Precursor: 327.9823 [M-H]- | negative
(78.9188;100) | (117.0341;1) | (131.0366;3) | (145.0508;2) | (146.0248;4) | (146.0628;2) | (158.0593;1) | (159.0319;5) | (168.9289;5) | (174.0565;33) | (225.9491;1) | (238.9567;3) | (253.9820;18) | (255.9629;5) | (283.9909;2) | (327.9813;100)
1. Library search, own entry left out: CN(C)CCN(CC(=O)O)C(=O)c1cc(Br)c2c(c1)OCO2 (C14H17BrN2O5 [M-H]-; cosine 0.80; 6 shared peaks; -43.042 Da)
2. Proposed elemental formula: C12H12BrNO5
3. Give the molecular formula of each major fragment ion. 255.9629 C9H7BrNO3-, 253.9820 C10H9BrNO2-, 174.0565 C10H8NO2-, 168.9289 C6H2BrO-, 146.0248 C8H4NO2-, 78.9188 Br-
4. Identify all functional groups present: carboxylic acid; amide; benzene ring; aryl bromide
5. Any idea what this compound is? 2-[1-(7-bromo-1,3-dioxaindan-5-yl)-N-methylformamido]propanoic acid
6. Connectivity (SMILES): CC(C(=O)O)N(C)C(=O)c1cc(Br)c2c(c1)OCO2
7. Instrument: Bruker timsTOF Pro 2
8. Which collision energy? stepped 20/40/60 eV
9. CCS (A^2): 169.2
